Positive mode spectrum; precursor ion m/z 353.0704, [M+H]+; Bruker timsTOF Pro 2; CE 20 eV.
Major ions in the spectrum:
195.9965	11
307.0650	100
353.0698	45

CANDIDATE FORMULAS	C16H14ClFN2O4 (+1.5 ppm), C10H18F2O9S (-2.4 ppm), C22H9FN2O2 (-4.8 ppm), C15H9FN8S (-6.7 ppm), C8H15F3N4O6S (-9.4 ppm); 136 CHNOPSFCl formulas within 10 ppm
FORMULA	C16H14ClFN2O4
FRAGMENTS	307.0650 C15H13ClFN2O2+; 195.9965 C9H4ClFNO+
SMILES	CC1(C(=O)O)CCN(C(=O)c2cc(-c3cccc(Cl)c3F)no2)C1
